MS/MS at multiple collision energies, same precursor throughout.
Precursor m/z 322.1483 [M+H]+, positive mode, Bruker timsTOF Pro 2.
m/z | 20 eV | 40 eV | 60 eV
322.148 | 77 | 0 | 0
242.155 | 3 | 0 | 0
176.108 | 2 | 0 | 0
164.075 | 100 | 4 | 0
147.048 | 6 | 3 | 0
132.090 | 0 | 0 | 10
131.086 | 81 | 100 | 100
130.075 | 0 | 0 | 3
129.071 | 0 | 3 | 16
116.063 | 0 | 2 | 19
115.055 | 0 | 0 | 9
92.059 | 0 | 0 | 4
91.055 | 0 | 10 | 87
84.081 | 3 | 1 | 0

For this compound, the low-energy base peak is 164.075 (C6H14NO2S+) and the high-energy base peak is 131.086 (C10H11+).
Question: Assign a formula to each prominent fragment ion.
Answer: 164.075 C6H14NO2S+, 131.086 C10H11+, 129.071 C10H9+, 116.063 C9H8+, 91.055 C7H7+
Question: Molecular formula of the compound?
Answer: C17H23NO3S
Question: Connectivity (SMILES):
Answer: CS(=O)(=O)CC1(CNC(=O)C2CCCc3ccccc32)CC1
Question: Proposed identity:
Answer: N-{[1-(methanesulfonylmethyl)cyclopropyl]methyl}-1,2,3,4-tetrahydronaphthalene-1-carboxamide
